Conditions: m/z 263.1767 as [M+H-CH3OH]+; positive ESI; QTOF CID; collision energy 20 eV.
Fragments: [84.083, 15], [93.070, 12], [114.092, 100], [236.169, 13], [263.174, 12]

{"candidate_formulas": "C14H23FN6 (-4.0 ppm), C16H26N2O3 (+4.4 ppm), C9H23FN8O2 (+9.6 ppm); 14 CHNOPSFCl formulas within 10 ppm", "formula": "C16H26N2O3", "fragments": "114.092 C6H12NO+; 93.070 C7H9+; 84.083 C5H10N+", "smiles": "CNC(=O)C1(COC)CCCN1C(=O)CC1=CCCCC1", "name": "1-[2-(cyclohex-1-en-1-yl)acetyl]-2-(methoxymethyl)-N-methylpyrrolidine-2-carboxamide"}
